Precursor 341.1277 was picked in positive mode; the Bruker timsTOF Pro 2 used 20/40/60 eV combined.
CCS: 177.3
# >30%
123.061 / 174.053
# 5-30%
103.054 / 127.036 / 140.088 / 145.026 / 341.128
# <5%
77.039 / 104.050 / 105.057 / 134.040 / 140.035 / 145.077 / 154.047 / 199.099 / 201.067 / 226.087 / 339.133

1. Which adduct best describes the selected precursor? [M+H]+
2. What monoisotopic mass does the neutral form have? 340.1199
3. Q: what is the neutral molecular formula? C17H16F4N2O
4. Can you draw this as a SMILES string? c1cc(F)ccc1CCNC(=O)CNc1ccc(C(F)(F)F)cc1
